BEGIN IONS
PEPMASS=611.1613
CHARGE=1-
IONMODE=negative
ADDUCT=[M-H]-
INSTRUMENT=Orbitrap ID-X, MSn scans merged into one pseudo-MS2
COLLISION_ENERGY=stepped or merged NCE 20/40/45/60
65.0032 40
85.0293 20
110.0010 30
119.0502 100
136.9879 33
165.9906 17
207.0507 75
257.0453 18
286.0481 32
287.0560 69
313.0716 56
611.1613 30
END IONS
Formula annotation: C27H32O16
Which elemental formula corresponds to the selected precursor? C27H31O16-
Key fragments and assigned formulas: 287.0560 C15H11O6-, 207.0507 C7H11O7-, 119.0502 C8H7O-
Q: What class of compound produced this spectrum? Organooxygen compounds / Carbohydrates and carbohydrate conjugates
Origin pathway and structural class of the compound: Shikimates and Phenylpropanoids > Flavonoids > Chalcones
Suggested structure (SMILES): O=C1C(=C(O)C=Cc2ccc(O)cc2)C(O)=C(C2OC(CO)C(O)C(O)C2O)C(=O)C1(O)C1OC(CO)C(O)C(O)C1O
Record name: Hydroxysafflor Yellow A
